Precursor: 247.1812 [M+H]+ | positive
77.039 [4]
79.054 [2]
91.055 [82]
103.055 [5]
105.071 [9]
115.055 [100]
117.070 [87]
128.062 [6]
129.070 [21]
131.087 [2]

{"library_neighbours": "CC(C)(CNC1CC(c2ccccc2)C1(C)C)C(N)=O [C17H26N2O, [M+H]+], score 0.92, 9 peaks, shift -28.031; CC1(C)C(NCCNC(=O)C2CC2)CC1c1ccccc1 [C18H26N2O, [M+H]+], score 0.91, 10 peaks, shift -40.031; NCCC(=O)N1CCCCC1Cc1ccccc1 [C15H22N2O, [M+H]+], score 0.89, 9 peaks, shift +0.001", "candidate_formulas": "C12H23FN2O2 (-1.8 ppm), C15H22N2O (+2.9 ppm), C13H27O2P (-3.8 ppm), C14H27ClO (-4.5 ppm), C8H19FN8 (+9.2 ppm)", "formula": "C15H22N2O", "precursor_ion": "C15H23N2O+", "smiles": "C1CN(C(=O)CCN)C(CCC)c2ccccc21", "instrument": "Bruker timsTOF Pro 2", "collision_energy": "60 eV", "ccs": "163.0"}
